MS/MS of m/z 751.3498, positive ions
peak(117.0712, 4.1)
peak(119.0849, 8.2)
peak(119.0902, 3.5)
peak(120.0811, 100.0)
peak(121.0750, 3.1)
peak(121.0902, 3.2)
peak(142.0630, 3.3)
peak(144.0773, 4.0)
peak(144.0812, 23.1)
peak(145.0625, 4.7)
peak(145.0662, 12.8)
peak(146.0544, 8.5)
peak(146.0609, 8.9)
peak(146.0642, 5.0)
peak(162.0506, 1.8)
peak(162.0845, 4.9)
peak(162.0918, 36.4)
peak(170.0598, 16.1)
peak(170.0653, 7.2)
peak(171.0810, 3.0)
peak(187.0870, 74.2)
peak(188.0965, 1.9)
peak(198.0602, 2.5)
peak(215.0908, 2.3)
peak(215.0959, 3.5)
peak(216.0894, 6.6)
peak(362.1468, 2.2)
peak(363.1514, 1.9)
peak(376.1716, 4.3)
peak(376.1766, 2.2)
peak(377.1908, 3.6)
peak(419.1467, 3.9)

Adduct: [2M+H]+
Formula: C21H21N5O2
Fragments: 162.0918 C10H12NO+; 146.0609 C9H8NO+; 145.0662 C10H9O+; 144.0812 C10H10N+; 120.0811 C8H10N+
Smiles: C1CCc2ccc(C(=O)NC(C)c3ccc(-n4cc(C(N)=O)nn4)cc3)cc21
Name: 1-(4-{1-[(2,3-dihydro-1H-inden-5-yl)formamido]ethyl}phenyl)-1H-1,2,3-triazole-4-carboxamide
Instrument: Bruker timsTOF Pro 2
Collision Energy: 60 eV
Ccs: 277.2
